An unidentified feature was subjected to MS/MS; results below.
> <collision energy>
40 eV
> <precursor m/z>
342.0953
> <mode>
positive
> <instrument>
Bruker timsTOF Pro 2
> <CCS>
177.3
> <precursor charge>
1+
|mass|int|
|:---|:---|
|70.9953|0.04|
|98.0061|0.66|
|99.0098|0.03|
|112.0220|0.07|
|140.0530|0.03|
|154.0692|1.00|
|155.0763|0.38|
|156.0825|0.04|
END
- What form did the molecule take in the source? [M+H]+
- MolecularFormula: C14H19N3O3S2
- Any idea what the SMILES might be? n1c(CS(=O)(=O)Cc2noc(C3CC3)n2)csc1C(C)(C)C
